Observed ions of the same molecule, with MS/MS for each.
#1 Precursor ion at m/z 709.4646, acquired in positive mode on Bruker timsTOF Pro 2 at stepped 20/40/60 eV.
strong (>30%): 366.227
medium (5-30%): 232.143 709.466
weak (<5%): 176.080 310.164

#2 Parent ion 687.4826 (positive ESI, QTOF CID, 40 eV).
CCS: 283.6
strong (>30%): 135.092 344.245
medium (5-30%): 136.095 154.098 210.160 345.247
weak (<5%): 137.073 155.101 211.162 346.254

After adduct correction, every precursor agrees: 343.2377 from 709.4646 as [2M+Na]+; 343.2377 from 687.4826 as [2M+H]+.
formula: C19H29N5O
fragments: from the [2M+Na]+ precursor, 366.227 C19H29N5NaO+, 232.143 C11H19N3NaO+
smiles: c1nn(C)c2c1C(NC(=O)c1cc(C(C)C)n(C(C)(C)C)n1)CCC2
